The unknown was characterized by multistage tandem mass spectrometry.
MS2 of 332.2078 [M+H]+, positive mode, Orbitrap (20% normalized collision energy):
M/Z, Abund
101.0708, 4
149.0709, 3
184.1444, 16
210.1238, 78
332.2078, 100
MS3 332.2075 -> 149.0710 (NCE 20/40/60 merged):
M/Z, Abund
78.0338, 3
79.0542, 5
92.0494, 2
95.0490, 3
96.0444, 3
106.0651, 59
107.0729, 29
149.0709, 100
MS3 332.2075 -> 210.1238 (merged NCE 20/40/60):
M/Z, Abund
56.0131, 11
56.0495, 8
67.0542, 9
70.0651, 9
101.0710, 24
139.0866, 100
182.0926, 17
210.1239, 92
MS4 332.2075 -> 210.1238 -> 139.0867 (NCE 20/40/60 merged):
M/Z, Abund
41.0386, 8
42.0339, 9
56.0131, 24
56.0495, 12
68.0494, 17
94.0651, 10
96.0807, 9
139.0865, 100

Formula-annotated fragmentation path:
C17H26N5O2+ -(C9H17N3O)-> C8H9N2O+
C17H26N5O2+ -(C7H10N2)-> C10H16N3O2+ -(C3H5NO)-> C7H11N2O+
{"formula": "C17H25N5O2", "smiles": "Cc1ncccc1CNC(=O)N1CCC(N2CCCNC2=O)CC1"}
